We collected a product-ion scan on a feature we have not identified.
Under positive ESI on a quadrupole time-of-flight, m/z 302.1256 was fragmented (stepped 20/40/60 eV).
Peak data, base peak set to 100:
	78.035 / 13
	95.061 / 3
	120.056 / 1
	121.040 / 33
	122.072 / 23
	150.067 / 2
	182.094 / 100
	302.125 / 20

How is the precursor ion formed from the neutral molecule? [M+H]+. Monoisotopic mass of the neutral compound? 301.1175. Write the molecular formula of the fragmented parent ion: C14H16N5O3+. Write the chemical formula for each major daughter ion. 182.094 C8H12N3O2+, 122.072 C6H8N3+, 121.040 C6H5N2O+. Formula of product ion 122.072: C6H8N3+. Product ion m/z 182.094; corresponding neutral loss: C6H4N2O. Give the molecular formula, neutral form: C14H15N5O3. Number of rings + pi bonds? 10. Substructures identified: ester; amide; methoxy; pyridine. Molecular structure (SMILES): COC(=O)C1CCn2c(nnc2C(=O)Nc2ccccn2)C1.
